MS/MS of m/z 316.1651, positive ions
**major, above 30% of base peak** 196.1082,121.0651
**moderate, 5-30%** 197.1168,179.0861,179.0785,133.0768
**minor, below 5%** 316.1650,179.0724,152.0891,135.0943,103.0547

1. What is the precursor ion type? [M+H]+
2. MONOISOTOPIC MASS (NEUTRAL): 315.1583
3. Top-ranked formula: C17H21N3O3
4. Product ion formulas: 196.1082 C9H14N3O2+, 133.0768 C8H9N2+, 121.0651 C8H9O+
5. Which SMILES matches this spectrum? Cn1cc(C(=O)NC2CCCc3occc32)c(C2CCOC2)n1
6. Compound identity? 1-methyl-3-(oxolan-3-yl)-N-(4,5,6,7-tetrahydro-1-benzofuran-4-yl)-1H-pyrazole-4-carboxamide
7. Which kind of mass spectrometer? Bruker timsTOF Pro 2
8. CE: 20 eV
9. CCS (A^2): 176.0
